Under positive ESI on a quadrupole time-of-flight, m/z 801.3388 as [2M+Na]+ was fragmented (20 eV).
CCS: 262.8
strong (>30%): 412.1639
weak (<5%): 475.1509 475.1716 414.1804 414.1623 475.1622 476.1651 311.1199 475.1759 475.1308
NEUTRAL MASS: 389.1751
FORMULA: C20H24FN3O4
